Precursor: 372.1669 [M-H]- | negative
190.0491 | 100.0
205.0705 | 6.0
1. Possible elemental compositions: C18H23N5O4 (-2.2 ppm), C17H31Cl2F2NO (-2.4 ppm), C12H28ClN5O6 (+3.7 ppm); 63 CHNOPSFCl formulas within 10 ppm
2. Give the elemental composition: C18H23N5O4
3. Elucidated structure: Cn1c(=O)c2cc(NC(=O)CCNC(=O)C3CCCC3)cnc2n(C)c1=O
4. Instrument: Bruker timsTOF Pro 2
5. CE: 60 eV
6. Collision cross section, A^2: 203.9
